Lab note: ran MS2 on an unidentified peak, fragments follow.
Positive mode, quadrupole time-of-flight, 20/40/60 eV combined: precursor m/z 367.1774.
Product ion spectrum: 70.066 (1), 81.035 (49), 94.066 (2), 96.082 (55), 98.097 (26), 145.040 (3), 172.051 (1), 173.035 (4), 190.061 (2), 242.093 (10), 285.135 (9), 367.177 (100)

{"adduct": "[M+H]+", "formula": "C20H22N4O3", "smiles": "c1ccc(CN(C(=O)c2n[nH]c3ccccc3c2=O)C2CCN(C)CC2)o1", "name": "N-[(furan-2-yl)methyl]-N-(1-methylpiperidin-4-yl)-4-oxo-1,4-dihydrocinnoline-3-carboxamide"}
